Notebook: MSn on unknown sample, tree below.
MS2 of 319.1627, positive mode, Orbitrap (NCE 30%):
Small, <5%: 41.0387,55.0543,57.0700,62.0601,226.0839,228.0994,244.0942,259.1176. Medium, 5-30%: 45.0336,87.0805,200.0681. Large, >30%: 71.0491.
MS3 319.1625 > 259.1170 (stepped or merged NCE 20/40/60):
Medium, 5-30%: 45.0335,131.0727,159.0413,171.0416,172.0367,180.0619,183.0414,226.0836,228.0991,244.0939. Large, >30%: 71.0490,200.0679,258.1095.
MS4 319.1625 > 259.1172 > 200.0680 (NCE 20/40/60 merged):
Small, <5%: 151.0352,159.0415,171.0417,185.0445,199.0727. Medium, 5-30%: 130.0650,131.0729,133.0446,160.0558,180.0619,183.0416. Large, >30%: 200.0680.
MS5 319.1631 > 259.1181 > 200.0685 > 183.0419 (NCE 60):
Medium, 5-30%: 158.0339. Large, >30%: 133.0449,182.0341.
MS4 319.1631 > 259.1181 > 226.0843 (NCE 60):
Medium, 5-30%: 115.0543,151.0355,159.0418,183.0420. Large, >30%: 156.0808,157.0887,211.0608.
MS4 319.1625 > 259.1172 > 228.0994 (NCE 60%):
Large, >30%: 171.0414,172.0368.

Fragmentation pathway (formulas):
C15H22F3N2O2+ -(C2H6NO)-> C13H16F3NO+ -(C3H7O)-> C10H9F3N+ -(H3N)-> C10H6F3+
C15H22F3N2O2+ -(C2H6NO)-> C13H16F3NO+ -(CH5O)-> C12H11F3N+
C15H22F3N2O2+ -(C2H6NO)-> C13H16F3NO+ -(CH3O)-> C12H13F3N+
{"adduct": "[M+H]+", "formula": "C15H21F3N2O2", "smiles": "COCCCCC(=NOCCN)c1ccc(C(F)(F)F)cc1", "name": "fluvoxamine"}
